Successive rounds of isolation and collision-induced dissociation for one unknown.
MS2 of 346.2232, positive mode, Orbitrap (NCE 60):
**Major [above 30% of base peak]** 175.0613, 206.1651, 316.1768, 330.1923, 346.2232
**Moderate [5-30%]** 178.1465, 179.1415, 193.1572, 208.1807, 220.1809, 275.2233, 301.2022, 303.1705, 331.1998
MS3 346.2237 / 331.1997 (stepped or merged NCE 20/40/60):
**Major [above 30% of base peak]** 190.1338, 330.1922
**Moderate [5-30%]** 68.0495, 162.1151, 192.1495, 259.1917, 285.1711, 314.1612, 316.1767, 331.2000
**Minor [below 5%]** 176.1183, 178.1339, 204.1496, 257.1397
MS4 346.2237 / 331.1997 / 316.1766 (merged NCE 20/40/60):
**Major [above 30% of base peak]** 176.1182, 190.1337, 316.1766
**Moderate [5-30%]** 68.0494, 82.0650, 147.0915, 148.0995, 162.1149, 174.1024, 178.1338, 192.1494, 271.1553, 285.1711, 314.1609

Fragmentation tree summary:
C18H28N5O2+, minus CH3 gives C17H25N5O2+, minus CH3 gives C16H22N5O2+
- Determine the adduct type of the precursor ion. [M+H]+
- Which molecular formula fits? C18H27N5O2
- Proposed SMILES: CC(C)c1nc(N2CCCC3(C2)NC(=O)NC3=O)cc(C(C)(C)C)n1
